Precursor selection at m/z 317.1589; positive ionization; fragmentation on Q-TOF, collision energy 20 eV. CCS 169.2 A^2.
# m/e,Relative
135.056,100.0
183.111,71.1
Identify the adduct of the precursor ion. [M+H]+. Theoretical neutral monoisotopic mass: 316.1511. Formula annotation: C14H19F3N4O. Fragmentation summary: 183.111 C7H14F3N2+; 135.056 C7H7N2O+. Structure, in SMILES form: Cc1cc(NC(=O)N2CCCN(CC(F)(F)F)CC2)ccn1.
